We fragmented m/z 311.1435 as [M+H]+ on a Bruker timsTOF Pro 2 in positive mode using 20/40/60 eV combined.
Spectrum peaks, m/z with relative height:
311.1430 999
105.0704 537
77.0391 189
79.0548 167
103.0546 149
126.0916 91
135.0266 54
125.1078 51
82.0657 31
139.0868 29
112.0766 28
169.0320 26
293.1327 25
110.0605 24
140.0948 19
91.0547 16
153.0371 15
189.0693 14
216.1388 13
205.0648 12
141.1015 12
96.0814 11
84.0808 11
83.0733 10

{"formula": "C15H22N2O3S", "smiles": "CCc1ccccc1S(=O)(=O)NCC1CCN(C)C(=O)C1"}
